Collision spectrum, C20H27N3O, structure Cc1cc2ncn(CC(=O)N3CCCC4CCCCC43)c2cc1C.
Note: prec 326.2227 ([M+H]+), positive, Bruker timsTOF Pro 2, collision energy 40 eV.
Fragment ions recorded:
Masse 79.0558, Int. 4
Masse 84.0822, Int. 9
Masse 93.0713, Int. 10
Masse 95.0869, Int. 13
Masse 110.0973, Int. 3
Masse 121.1022, Int. 12
Masse 138.1285, Int. 100
Masse 147.0927, Int. 3
Masse 152.1446, Int. 37
Masse 159.0927, Int. 8
Masse 161.1079, Int. 3
Masse 180.1392, Int. 4
Masse 187.0877, Int. 11
Masse 326.2241, Int. 71
Collision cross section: 186.1
